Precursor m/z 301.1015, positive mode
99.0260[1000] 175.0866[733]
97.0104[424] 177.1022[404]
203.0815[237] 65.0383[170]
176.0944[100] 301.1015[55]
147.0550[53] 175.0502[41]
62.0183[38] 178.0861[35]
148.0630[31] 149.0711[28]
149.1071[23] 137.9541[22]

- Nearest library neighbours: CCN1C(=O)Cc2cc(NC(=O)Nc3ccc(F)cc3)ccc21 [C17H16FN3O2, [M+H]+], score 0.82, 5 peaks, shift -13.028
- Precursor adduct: [M+H]+
- Candidate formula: C16H16N2O2S
- Assign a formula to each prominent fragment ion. 175.0866 C10H11N2O+, 99.0260 C5H7S+, 97.0104 C5H5S+
- Proposed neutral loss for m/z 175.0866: C6H6OS
- Which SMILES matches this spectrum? CCN1C(=O)Cc2cc(NC(=O)Cc3cccs3)ccc21
- Instrument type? Orbitrap ID-X
- Collision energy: NCE 45%
